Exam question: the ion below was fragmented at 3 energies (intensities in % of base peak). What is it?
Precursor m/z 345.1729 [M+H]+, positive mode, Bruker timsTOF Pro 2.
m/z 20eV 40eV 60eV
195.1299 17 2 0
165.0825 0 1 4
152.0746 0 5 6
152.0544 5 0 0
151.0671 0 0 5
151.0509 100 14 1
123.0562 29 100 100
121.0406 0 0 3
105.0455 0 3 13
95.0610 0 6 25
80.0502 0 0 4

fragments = 195.1299 C11H16FN2+, 151.0509 C7H7N2O2+
formula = C18H21FN4O2
smiles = CCCN1CCN(C(=O)Cn2nc(C)ccc2=O)c2cc(F)ccc21
